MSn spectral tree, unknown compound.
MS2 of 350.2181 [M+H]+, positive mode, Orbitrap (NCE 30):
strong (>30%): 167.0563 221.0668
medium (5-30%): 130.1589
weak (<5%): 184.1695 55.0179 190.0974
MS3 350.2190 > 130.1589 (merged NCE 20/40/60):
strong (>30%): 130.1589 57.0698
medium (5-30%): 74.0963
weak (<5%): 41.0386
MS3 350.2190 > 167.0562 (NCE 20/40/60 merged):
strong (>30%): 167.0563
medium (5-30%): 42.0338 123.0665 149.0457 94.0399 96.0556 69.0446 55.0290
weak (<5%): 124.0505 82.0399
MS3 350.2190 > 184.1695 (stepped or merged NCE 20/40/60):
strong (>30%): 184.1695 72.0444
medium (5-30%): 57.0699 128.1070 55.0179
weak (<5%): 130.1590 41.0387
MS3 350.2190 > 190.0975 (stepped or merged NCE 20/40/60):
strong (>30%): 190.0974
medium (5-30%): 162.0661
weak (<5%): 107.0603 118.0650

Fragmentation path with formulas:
C17H28N5O3+ -(C9H8N4O3)-> C8H20N+
C17H28N5O3+ -(C11H21NO)-> C6H7N4O2+
C17H28N5O3+ -(C6H6N4O2)-> C11H22NO+
{"formula": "C17H27N5O3", "smiles": "CC(C)CN(CC(C)C)C(=O)CCn1c(=O)c2[nH]cnc2n(C)c1=O"}
